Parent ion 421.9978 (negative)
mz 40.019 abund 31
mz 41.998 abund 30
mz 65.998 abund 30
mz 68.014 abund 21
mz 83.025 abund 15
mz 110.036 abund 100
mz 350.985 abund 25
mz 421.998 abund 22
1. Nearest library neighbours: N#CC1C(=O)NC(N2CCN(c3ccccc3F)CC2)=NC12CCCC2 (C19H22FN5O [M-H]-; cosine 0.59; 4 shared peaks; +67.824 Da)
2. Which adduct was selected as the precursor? [M-H]-
3. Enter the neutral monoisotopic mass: 423.0057
4. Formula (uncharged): C17H12Cl3N5O2
5. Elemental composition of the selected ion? C17H11Cl3N5O2-
6. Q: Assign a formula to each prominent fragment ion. 350.985 C17H5Cl2N4O-, 110.036 C4H4N3O-, 41.998 CNO-
7. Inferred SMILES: NC(=O)c1nnn(Cc2cc(Cl)c(C(=O)c3ccc(Cl)cc3)c(Cl)c2)c1N
8. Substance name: Carboxyamidotriazole
9. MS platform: Orbitrap ID-X, MSn scans merged into one pseudo-MS2
10. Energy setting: NCE 15/20/40/60 merged
